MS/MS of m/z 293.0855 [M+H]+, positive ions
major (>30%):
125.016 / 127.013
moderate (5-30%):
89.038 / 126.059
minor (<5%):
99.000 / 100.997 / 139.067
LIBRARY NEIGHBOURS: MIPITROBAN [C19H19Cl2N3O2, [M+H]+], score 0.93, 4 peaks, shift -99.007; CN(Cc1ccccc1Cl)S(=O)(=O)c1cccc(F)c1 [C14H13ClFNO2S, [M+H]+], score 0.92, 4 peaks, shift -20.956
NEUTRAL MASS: 292.0779
FORMULA: C15H14ClFN2O
FRAGMENTS: 126.059 C6H7FN2+, 125.016 C7H6Cl+, 89.038 C7H5+
SMILES: CC(=O)Nc1cc(NCc2ccccc2Cl)ccc1F
INSTRUMENT: Bruker timsTOF Pro 2
COLLISION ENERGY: 40 eV
CCS: 164.4
